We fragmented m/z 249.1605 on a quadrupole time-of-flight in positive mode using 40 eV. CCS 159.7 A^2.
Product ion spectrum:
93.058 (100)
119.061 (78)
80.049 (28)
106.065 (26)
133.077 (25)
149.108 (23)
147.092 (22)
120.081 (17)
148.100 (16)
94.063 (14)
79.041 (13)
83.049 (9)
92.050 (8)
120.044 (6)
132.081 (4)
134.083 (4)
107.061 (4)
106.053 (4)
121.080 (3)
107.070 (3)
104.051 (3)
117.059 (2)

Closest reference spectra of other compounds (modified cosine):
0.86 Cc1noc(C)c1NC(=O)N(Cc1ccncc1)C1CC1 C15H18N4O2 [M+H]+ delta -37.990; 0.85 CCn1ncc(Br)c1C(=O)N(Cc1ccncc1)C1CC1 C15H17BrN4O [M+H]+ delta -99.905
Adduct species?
[M+H]+
Assigned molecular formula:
C14H20N2O2
Composition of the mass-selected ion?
C14H21N2O2+
Which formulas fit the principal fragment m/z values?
119.061 C7H7N2+, 93.058 C6H7N+, 80.049 C5H6N+
IHD?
6
Detected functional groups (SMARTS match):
amide; alcohol; pyridine
Deduced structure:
CC(C)(O)CC(=O)N(Cc1ccncc1)C1CC1
